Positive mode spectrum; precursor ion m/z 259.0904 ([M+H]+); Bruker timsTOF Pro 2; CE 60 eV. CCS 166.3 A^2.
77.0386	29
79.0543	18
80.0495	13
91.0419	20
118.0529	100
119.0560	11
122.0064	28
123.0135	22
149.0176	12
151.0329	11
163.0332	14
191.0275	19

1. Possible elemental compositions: C14H14N2OS (+1.7 ppm), C11H15FN2O2S (-2.7 ppm), C13H16ClFO2 (+3.2 ppm), C9H9F3N6 (-3.7 ppm); 27 CHNOPSFCl formulas within 10 ppm
2. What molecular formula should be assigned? C14H14N2OS
3. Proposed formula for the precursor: C14H15N2OS+
4. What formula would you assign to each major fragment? 191.0275 C9H7N2OS+; 79.0543 C6H7+; 77.0386 C6H5+
5. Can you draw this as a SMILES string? C#CCCCCC(=O)Nc1ccc2sncc2c1
